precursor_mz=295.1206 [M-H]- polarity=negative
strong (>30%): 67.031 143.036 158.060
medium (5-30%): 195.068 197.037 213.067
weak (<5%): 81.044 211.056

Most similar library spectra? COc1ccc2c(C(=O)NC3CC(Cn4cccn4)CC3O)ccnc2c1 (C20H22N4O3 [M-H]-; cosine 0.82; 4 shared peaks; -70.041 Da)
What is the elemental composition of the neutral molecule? C16H16N4O2
Best-matching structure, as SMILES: COc1cc(CNC(=O)Cn2cccn2)c2ccccc2n1
Identified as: N-[(2-methoxyquinolin-4-yl)methyl]-2-(1H-pyrazol-1-yl)acetamide
Instrument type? Bruker timsTOF Pro 2
Energy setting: 40 eV
Collision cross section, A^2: 174.4
